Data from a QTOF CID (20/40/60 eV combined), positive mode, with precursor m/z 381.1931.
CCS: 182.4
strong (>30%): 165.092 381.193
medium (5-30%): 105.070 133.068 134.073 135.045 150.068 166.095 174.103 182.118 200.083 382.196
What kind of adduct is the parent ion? [M+H]+. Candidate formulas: C21H24N4O3 (+2.6 ppm), C9H24F4N10S (+4.2 ppm), C15H25N8O2P (+5.3 ppm), C16H24F4N4O2 (+6.0 ppm); 66 CHNOPSFCl formulas within 10 ppm. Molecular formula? C21H24N4O3. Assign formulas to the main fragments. 200.083 C11H10N3O+, 165.092 C10H13O2+, 150.068 C7H8N3O+. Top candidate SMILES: COc1ccc(CCNC(=O)Nc2nn(C)cc2-c2ccccc2)cc1OC.
